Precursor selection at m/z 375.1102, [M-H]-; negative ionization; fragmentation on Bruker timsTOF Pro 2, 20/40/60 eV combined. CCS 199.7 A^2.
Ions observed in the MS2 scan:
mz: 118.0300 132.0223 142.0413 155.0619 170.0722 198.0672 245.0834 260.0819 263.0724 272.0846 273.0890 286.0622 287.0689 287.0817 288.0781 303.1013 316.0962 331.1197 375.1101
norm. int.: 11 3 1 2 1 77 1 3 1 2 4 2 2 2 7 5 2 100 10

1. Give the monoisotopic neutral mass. 376.1172
2. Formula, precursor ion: C20H15N4O4-
3. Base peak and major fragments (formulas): 331.1197 C19H15N4O2-, 288.0781 C17H10N3O2-
4. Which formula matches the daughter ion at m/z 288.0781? C17H10N3O2-
5. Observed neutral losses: CO2 (carbon dioxide) to 331.1197
6. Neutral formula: C20H16N4O4
7. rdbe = 15
8. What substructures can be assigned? carboxylic acid, methoxy, benzene ring, pyrimidine
9. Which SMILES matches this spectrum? COc1ccc(-c2nn3c(CCC(=O)O)nc4ccccc4c3nc2=O)cc1
